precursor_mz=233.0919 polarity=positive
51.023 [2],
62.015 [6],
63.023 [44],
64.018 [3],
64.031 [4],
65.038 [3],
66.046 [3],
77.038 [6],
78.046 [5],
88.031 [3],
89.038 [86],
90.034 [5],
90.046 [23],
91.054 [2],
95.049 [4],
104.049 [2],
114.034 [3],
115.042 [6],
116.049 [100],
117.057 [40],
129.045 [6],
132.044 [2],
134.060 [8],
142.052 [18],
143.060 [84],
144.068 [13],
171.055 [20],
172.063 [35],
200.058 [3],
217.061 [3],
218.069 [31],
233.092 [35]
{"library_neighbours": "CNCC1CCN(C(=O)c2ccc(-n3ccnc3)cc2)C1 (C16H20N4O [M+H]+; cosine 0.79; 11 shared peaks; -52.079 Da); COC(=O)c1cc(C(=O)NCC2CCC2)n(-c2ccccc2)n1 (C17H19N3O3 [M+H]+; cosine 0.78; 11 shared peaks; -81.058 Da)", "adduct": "[M+H]+", "neutral_mass": "232.0848", "formula": "C12H12N2O3", "smiles": "COc1ccc(C)cc1-n1cnc(C(=O)O)c1", "instrument": "Orbitrap ID-X, MSn scans merged into one pseudo-MS2", "collision_energy": "merged NCE 20/40/60"}
